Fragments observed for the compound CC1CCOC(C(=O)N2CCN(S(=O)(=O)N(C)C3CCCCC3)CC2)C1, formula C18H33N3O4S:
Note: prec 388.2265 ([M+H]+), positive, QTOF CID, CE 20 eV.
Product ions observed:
LARGE, above 30% of base peak | 306.1489; 388.2274
MEDIUM, 5-30% | 99.0810; 213.1605; 262.1591
SMALL, below 5% | 180.0805
CCS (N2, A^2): 196.3
